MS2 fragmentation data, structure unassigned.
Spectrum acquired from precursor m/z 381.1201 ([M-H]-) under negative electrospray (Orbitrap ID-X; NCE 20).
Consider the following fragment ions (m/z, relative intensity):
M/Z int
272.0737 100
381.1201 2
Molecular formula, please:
C20H19FN4OS
What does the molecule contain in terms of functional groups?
methoxy, thioether, benzene ring, indole, aryl fluoride
Structure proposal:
C(Sc1nnc(-c2c[nH]c3ccccc23)n1CCOC)c1ccccc1F
